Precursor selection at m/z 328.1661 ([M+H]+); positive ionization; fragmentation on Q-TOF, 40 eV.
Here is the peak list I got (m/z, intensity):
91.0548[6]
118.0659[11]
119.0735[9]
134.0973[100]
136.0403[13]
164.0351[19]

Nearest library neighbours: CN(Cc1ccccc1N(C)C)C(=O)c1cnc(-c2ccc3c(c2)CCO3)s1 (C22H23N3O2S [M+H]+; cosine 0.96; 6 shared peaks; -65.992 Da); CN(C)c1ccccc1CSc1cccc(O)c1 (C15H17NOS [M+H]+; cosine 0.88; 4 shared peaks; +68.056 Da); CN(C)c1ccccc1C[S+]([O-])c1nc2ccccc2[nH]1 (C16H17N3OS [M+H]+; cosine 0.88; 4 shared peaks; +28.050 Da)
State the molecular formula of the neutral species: C18H21N3O3
Which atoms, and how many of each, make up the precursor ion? C18H22N3O3+
Identify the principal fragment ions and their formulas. 164.0351 C8H6NO3+, 136.0403 C7H6NO2+, 134.0973 C9H12N+
Which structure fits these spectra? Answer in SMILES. Cc1ncc(C(=O)O)cc1C(=O)N(C)Cc1ccccc1N(C)C
